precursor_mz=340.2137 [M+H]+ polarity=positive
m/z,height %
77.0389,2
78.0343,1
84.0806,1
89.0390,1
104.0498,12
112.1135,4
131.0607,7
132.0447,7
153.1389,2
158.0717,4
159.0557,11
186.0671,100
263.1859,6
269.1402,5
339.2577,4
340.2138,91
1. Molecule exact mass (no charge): 339.2059
2. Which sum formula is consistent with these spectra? C19H25N5O
3. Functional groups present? amide; tertiary amine; benzene ring; piperidine; pyrrolidine
4. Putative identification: 1-[3-methyl-4-(1H-1,2,4-triazol-1-yl)benzoyl]-4-(pyrrolidin-1-yl)piperidine
5. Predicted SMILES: C1CC(N2CCCC2)CCN1C(=O)c1ccc(-n2cncn2)c(C)c1
6. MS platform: Bruker timsTOF Pro 2
7. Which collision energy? stepped 20/40/60 eV
8. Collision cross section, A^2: 187.3
